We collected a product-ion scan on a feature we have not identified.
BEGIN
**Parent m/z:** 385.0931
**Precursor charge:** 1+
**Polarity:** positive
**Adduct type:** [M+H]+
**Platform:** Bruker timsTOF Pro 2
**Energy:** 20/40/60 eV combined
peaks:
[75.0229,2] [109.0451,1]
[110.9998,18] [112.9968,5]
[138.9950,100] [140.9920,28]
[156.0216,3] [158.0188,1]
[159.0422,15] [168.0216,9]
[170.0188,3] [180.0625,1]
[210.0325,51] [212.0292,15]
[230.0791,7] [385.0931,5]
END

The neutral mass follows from [M+H]+ as 385.0931 - 1.0073 = 384.0858 Da.
183 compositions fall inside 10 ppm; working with C18H16ClF3N2O2 (+1.5 ppm; RDBE 10).
So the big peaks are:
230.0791 C11H11F3NO+, loss of C7H6ClNO
210.0325 C10H9ClNO2+, loss of C8H8F3N
168.0216 C8H7ClNO+, loss of C10H10F3NO
159.0422 C8H6F3+, loss of C10H11ClN2O2
138.9950 C7H4ClO+, loss of C11H13F3N2O
Structural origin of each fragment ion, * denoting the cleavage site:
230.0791 *CCC(=O)NCc1cccc(C(F)(F)F)c1
210.0325 *C(=O)CCNC(=O)c1ccccc1Cl
168.0216 *CNC(=O)c1ccccc1Cl
159.0422 *Cc1cccc(C(F)(F)F)c1
Everything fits O=C(CCNC(=O)c1ccccc1Cl)NCc1cccc(C(F)(F)F)c1, a C18H16ClF3N2O2 molecule.
